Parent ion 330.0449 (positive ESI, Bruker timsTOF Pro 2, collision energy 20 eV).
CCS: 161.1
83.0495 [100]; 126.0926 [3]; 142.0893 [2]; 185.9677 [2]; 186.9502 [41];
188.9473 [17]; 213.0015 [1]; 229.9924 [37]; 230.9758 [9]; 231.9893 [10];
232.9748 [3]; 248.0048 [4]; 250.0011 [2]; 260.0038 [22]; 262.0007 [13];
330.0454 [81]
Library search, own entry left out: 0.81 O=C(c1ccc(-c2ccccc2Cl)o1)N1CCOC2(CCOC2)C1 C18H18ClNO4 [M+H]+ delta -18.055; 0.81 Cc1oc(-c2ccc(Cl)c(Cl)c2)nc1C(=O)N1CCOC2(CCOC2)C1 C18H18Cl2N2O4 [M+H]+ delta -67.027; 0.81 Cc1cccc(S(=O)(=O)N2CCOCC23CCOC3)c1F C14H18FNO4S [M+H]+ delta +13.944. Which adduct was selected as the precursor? [M+H]+. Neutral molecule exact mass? 329.0375. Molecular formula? C12H16BrN3O3. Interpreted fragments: 260.0038 C8H11BrN3O2+, 230.9758 C7H8BrN2O2+, 229.9924 C7H9BrN3O+, 186.9502 C5H4BrN2O+, 83.0495 C5H7O+. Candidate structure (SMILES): Cn1cc(Br)c(C(=O)N2CCOC3(CCOC3)C2)n1.
